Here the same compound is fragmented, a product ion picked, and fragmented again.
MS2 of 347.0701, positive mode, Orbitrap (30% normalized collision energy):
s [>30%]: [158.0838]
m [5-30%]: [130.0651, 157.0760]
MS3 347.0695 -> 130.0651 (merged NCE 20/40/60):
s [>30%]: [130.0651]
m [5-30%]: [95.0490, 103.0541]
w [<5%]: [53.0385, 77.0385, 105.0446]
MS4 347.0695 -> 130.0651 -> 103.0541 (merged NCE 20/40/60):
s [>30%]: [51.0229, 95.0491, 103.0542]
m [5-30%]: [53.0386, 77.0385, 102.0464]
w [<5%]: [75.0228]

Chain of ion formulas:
C16H15N2O5S+ -(C7H7NO5S)-> C9H8N+ -(CHN)-> C8H7+
Give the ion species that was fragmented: [M+H]+. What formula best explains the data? C16H14N2O5S. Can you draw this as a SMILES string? Cc1oc(C(=O)O)cc1S(=O)(=O)N(C)c1cccc2cccnc12.
